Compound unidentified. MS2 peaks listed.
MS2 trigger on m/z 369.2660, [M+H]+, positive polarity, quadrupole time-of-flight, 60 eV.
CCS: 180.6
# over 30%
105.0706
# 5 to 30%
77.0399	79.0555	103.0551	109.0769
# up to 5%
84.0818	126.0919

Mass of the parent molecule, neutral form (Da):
368.2576
List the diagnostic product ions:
77.0399 = phenyl
State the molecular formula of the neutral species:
C22H32N4O
Structure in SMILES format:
CNCC1CCCN1C(=O)CCc1c(C)nn(Cc2ccc(C)cc2)c1C
